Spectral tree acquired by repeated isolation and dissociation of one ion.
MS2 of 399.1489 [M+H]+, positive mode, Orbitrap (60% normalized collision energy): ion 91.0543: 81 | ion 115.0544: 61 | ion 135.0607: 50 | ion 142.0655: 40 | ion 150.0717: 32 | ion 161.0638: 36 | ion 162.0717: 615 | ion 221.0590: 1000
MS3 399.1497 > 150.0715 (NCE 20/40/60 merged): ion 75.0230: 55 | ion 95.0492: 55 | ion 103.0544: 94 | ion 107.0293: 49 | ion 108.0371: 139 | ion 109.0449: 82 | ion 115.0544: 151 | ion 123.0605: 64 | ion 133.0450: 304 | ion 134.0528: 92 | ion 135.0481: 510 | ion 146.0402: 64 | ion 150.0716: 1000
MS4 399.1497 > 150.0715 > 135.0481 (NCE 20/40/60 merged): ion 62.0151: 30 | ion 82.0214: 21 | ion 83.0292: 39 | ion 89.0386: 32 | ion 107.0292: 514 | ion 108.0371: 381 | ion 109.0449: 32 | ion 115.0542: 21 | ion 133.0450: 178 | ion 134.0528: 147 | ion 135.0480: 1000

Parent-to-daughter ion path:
C20H20F5N2O+ -(C11H11F4NO)-> C9H9FN+ -(CH3)-> C8H6FN+
Formula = C20H19F5N2O
Smiles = Fc1ccc2c(CCNCc3cccc(OCC(F)(F)C(F)F)c3)c[nH]c2c1
Name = Idalopirdine
